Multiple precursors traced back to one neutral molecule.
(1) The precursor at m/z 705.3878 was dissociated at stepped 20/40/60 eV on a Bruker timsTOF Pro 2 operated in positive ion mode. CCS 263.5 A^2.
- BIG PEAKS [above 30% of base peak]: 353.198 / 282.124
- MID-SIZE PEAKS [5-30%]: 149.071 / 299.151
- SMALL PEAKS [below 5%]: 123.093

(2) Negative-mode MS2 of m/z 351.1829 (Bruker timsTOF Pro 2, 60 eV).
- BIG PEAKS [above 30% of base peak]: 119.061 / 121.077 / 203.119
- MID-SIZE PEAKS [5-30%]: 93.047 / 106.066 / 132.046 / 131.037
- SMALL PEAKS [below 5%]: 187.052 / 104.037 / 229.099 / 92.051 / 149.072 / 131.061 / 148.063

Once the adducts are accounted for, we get 352.1903 from 705.3878 as [2M+H]+; 352.1902 from 351.1829 as [M-H]-.
FORMULA: C20H24N4O2
FRAGMENTS: from the [M-H]- precursor, 203.119 C12H15N2O-, 121.077 C7H9N2-, 119.061 C7H7N2-, 106.066 C7H8N-, 93.047 C5H5N2-
SMILES: Cc1ccc(C(=O)NCC2CC2)cc1NC(=O)c1cnn2c1CCCC2
